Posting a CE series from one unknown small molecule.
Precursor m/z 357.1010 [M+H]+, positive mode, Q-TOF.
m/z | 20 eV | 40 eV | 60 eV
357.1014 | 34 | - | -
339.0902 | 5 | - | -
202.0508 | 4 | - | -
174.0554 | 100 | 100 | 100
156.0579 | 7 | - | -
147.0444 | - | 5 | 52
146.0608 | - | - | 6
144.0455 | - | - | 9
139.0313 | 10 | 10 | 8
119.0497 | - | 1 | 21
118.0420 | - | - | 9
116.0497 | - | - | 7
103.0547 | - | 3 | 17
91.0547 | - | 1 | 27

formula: C19H17ClN2O3
smiles: c1cc(Cl)cc(CCNC(=O)CN2C(=O)c3ccc(C)cc3C2=O)c1
